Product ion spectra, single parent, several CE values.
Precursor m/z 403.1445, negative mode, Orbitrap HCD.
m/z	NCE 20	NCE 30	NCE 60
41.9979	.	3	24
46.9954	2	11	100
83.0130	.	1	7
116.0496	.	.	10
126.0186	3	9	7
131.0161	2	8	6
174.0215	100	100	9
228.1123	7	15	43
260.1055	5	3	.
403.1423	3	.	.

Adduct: [M-H]-
Formula: C19H24N4O4S
Smiles: CSCCC(NC(=O)N1CCN(C(=O)c2c[nH]c3ccccc23)CC1)C(=O)O
